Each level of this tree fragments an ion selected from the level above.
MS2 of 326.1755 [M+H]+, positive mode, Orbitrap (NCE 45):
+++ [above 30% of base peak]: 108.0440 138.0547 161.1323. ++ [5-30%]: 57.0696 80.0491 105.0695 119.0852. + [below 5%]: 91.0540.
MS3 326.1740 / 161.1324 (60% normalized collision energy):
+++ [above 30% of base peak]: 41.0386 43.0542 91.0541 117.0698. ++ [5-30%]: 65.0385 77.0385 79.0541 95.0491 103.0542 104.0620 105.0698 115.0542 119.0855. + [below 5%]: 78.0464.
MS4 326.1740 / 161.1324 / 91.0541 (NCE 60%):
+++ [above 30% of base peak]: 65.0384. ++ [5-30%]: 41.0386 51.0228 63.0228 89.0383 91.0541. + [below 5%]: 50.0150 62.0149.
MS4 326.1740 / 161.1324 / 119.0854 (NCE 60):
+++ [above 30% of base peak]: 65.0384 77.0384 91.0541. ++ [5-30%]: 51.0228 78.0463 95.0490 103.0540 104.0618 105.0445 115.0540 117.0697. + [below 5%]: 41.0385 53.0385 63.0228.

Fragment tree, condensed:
C20H24NO3+, minus C8H7NO3 gives C12H17+, minus C5H10 gives C7H7+
C20H24NO3+, minus C8H7NO3 gives C12H17+, minus C3H6 gives C9H11+
FORMULA: C20H23NO3
SMILES: c1cc(C(C)C(=O)Nc2ccc3c(c2)OCO3)ccc1CC(C)C
NAME: N-(1,3-benzodioxol-5-yl)-2-(4-isobutylphenyl)propanamide
